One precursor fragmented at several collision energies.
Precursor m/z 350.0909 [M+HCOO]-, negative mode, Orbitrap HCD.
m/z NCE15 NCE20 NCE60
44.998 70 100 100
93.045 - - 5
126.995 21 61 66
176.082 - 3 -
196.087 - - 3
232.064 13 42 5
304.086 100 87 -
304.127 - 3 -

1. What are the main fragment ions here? 304.086 C15H15ClN3O2-, 232.064 C12H11ClN3-
2. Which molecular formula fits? C15H16ClN3O2
3. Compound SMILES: Cc1cc(CNC(=O)C(C)Oc2cccc(Cl)c2)ncn1
